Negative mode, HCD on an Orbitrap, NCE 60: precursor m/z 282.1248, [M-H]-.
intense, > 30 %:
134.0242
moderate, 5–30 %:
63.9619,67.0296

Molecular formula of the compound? C16H17N3O2. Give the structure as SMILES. C1CCC(C(=O)Nc2ccc(Oc3cnccn3)cc2)C1.
